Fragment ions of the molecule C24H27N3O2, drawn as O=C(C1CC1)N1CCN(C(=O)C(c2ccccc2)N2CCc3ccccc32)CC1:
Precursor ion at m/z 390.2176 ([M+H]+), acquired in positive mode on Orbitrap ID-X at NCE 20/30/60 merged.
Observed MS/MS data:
69.0332	86
71.0601	26
87.0915	276
91.0540	24
118.0649	28
119.0727	39
138.0910	24
155.1179	547
166.0776	39
175.1232	35
179.0855	47
180.0806	49
191.0855	24
193.0887	101
206.0965	227
207.1042	83
208.1122	999
236.1071	39
243.1494	60
390.2175	440
